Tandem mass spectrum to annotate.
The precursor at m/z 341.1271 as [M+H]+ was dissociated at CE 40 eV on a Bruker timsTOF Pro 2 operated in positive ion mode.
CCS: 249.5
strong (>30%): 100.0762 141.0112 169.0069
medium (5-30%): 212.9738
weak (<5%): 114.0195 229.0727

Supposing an [M+H]+ ion, M works out to 341.1271 - 1.0073 = 340.1198 Da.
71 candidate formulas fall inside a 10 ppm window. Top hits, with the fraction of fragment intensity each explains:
C12H22FN2O6P -0.4 ppm, 97%
C16H21ClN2O4 +2.5 ppm, 97%
C10H16N10O2S +5.8 ppm, 97%
Peak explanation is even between C16H21ClN2O4 and C10H16N10O2S. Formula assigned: C16H21ClN2O4 (+2.5 ppm, RDBE 7).
Subformula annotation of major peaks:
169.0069 C8H6ClO2+, loss of C8H16N2O2
141.0112 C7H6ClO+, loss of C9H16N2O3
100.0762 C5H10NO+, loss of C11H12ClNO3
The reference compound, c1(CC(=O)N2CC(OC)CC2C(N)=O)cccc(Cl)c1OCC, has the formula C16H21ClN2O4.
